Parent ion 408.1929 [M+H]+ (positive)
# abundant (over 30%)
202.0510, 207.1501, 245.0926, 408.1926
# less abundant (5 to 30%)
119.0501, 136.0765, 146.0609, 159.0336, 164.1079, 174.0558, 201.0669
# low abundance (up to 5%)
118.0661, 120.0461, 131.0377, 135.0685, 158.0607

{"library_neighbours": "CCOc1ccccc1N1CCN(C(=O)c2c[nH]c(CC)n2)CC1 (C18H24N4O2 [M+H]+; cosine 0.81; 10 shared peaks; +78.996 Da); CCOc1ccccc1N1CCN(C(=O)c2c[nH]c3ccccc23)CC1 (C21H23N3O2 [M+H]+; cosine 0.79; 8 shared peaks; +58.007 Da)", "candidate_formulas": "C10H24F3N9O5 (+0.9 ppm), C23H25N3O4 (+2.7 ppm), C13H26ClF4N7O (+8.0 ppm); 107 CHNOPSFCl formulas within 10 ppm", "formula": "C23H25N3O4", "smiles": "C(=O)(c1cnc2cc(OC)ccc2c1O)N1CCN(c2ccccc2OCC)CC1", "instrument": "Bruker timsTOF Pro 2", "collision_energy": "stepped 20/40/60 eV", "ccs": "197.4"}
